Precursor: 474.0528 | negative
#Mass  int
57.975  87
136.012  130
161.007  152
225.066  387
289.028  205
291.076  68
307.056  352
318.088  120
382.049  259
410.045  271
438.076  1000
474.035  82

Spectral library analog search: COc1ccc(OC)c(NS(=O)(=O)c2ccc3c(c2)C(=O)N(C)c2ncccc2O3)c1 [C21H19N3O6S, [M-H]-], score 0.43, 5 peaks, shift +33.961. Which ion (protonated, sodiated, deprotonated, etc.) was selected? [M+Cl]-. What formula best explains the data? C21H17N3O6S. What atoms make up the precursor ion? C21H17ClN3O6S-. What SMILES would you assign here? CN1C(=O)c2cc(S(=O)(=O)Nc3ccc4c(c3)OCCO4)ccc2Oc2cccnc21. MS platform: Orbitrap ID-X. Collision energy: merged NCE 20/30/60.
